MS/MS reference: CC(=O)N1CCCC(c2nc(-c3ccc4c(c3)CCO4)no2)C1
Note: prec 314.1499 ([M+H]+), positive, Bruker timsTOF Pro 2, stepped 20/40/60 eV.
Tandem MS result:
w below 5%	314.1507 [C17H20N3O3+]
m 5-30%	126.0923 [C7H12NO+]
s above 30% of base peak	112.0764 [C6H10NO+] / 154.0870 / 84.0817 [C5H10N+]
